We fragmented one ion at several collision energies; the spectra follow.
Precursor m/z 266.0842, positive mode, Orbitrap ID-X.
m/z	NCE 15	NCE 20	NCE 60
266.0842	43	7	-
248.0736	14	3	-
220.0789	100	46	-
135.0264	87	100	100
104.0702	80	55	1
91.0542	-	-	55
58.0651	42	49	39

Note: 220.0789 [C12H14NOS+] is the top peak at low CE, replaced by 135.0264 [C8H7S+] once the energy is high.
Q: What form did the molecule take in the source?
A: [M+H]+
Q: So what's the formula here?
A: C13H15NO3S
Q: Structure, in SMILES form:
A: CC(C)(NC(=O)C1CSc2ccccc21)C(=O)O
